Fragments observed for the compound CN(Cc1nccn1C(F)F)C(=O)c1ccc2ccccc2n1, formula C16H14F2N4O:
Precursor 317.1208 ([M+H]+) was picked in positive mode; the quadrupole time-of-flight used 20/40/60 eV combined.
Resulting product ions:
(81.045, 33.3) "C4H5N2+"
(101.039, 4.6)
(128.050, 74.8)
(131.043, 100.0) "C5H5F2N2+"
(156.045, 4.8) "C10H6NO+"
(199.087, 9.4) "C12H11N2O+"
(297.115, 2.4) "C16H14FN4O+"
(317.121, 29.7) "C16H15F2N4O+"
